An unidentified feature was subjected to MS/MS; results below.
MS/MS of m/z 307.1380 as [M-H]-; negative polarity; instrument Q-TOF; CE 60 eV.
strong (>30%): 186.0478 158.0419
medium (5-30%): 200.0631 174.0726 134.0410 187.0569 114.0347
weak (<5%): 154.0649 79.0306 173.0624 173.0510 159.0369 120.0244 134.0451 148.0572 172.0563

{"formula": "C15H18F2N4O", "smiles": "Cc1cnn(Cc2cc(F)ccc2F)c1NC(=O)NC(C)C"}
